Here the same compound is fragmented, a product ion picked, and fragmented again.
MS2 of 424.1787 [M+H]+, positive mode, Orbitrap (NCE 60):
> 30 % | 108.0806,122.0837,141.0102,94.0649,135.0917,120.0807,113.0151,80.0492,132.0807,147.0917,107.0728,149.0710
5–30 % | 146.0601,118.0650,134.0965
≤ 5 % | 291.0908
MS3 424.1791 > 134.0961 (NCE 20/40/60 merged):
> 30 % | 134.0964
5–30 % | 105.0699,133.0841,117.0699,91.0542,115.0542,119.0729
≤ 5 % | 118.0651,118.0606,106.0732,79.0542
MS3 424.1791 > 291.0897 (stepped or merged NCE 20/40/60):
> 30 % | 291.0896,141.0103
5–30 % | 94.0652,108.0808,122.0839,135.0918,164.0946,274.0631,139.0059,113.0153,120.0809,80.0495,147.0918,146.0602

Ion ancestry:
C24H27ClN3O2+ -(C15H15ClN2O2)-> C9H12N+
C24H27ClN3O2+ -(C9H11N)-> C15H16ClN2O2+
Molecular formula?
C24H26ClN3O2
Deduced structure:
Cn1cccc1C(CNC(=O)COc1ccc(Cl)cc1)N1CCc2ccccc2C1
